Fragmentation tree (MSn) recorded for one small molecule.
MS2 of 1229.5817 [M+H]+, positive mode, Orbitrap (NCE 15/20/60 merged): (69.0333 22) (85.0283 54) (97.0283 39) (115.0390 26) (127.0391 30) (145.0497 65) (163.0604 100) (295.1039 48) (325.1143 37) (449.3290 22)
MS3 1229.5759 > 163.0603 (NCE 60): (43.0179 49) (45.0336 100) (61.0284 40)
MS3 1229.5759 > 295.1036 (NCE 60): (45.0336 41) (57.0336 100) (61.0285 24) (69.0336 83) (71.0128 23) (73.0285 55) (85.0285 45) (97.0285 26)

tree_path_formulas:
C56H93O29+ -(C50H82O24)-> C6H11O5+
C56H93O29+ -(C45H74O20)-> C11H19O9+
Which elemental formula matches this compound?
C56H92O29
Top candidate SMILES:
CC1CCC2(OC1)OC1C(O)C3C4CCC5CC(OC6OC(CO)C(OC7OC(CO)C(O)C(OC8OCC(O)C(O)C8O)C7OC7OC(CO)C(O)C(OC8OC(CO)C(O)C(O)C8O)C7O)C(O)C6O)C(O)CC5(C)C4CCC3(C)C1C2C
Compound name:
Digitonin
Natural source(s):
Digitalis purpurea, Digitalis lanata and others
